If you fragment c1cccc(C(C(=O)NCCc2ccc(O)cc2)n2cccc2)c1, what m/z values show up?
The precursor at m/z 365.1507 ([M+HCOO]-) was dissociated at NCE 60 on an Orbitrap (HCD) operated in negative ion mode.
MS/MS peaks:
big peaks (> 30 %) | 44.9976,156.0810,41.9980 [CNO-]
mid-size peaks (5–30 %) | 136.0759
small peaks (≤ 5 %) | 94.0292
